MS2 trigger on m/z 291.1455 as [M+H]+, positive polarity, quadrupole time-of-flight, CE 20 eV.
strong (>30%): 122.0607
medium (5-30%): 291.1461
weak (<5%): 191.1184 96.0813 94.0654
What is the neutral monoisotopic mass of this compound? 290.1379. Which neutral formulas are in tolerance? C14H18N4O3 (+1.1 ppm), C12H23N2O4P (-4.6 ppm), C8H20F2N4O5 (-6.7 ppm), C14H21ClF2N2 (+7.2 ppm), C12H17F3N4O (+9.6 ppm); 18 CHNOPSFCl formulas within 10 ppm. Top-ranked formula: C14H18N4O3. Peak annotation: 122.0607 C7H8NO+; 96.0813 C6H10N+. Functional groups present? amide, pyrazole. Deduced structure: C1OCC(NC(=O)c2[nH]c(C)cc2C)C1Oc1cn[nH]c1.
